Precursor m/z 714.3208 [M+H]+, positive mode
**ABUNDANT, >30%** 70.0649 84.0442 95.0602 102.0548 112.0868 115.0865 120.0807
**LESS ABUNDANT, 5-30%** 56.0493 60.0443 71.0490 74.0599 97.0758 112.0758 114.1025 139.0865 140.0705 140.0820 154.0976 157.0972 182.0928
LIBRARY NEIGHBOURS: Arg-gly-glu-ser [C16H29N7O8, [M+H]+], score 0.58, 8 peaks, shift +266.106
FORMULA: C32H43N9O10
FRAGMENTS: 120.0807 C8H10N+, 115.0865 C5H11N2O+, 70.0649 C4H8N+
DIAGNOSTIC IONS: 120.0807 = phenylalanine immonium
SMILES: CC(=O)NC(CCCN=C(N)N)C(=O)NC(CCC(=O)O)C(=O)NC(C(=O)NC(Cc1ccccc1)C(=O)Nc1ccc([N+](=O)[O-])cc1)C(C)O
NAME: RETF
INSTRUMENT: Orbitrap ID-X
COLLISION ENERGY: NCE 60%
